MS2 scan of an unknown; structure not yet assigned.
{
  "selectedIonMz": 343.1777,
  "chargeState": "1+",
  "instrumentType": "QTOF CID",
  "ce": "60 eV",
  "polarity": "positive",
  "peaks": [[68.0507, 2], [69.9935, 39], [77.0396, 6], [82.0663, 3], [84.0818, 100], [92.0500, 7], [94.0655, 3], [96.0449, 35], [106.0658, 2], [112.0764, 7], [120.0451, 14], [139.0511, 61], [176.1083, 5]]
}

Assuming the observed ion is [M+H]+, M is 343.1777 - 1.0073 = 342.1704 Da.
Considering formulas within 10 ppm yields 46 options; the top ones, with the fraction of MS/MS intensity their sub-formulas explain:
C15H23FN4O4 +0.3 ppm, 100%
C16H27N2O4P -1.2 ppm, 100%
C18H22N4O3 +3.6 ppm, 100%
Result: C18H22N4O3 (+3.6 ppm, RDBE 10). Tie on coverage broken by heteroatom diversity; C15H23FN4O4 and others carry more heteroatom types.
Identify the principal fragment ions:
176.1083 C11H14NO+, loss of C7H9N3O2
139.0511 C6H7N2O2+, loss of C12H16N2O
120.0451 C7H6NO+, loss of C11H17N3O2
112.0764 C6H10NO+, loss of C12H13N3O2
96.0449 C5H6NO+, loss of C13H17N3O2
94.0655 C6H8N+, loss of C12H15N3O3
92.0500 C6H6N+, loss of C12H17N3O3
84.0818 C5H10N+, loss of C13H13N3O3; tetrahydropyridinium (piperidine type)
77.0396 C6H5+, loss of C12H18N4O3; phenyl
Fragment-to-structure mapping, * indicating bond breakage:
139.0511 *C(=O)Nc1nc(C)c(C)o1
120.0451 *C(=O)Nc1ccccc1
96.0449 *c1nc(C)c(C)o1
94.0655 *Nc1ccccc1
Hence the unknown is Cc1nc(NC(=O)N2CCCC(C(=O)Nc3ccccc3)C2)oc1C, corresponding to C18H22N4O3.
